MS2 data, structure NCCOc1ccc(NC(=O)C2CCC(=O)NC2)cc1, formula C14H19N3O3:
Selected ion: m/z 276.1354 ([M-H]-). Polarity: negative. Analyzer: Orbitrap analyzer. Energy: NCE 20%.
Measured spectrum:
134.0252	5	C7H4NO2-
232.0854	95	C12H12N2O3-
276.1353	100	C14H18N3O3-
